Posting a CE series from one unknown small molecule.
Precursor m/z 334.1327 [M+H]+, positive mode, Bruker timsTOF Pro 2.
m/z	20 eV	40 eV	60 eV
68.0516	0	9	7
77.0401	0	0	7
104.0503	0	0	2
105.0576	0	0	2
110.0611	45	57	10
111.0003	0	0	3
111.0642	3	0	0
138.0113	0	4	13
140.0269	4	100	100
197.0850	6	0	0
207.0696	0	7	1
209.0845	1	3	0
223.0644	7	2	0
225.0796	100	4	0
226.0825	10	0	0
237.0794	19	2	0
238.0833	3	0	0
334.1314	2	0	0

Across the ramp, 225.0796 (C11H14ClN2O+) is the base peak at the low end and 140.0269 (C7H7ClN+) at the high end.
Determine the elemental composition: C17H20ClN3O2
Proper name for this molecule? 1-(2-chlorophenyl)-3-{[(3,5-dimethyl-1,2-oxazol-4-yl)methyl](methyl)amino}pyrrolidin-2-one
Structural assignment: Cc1noc(C)c1CN(C)C1CCN(c2ccccc2Cl)C1=O
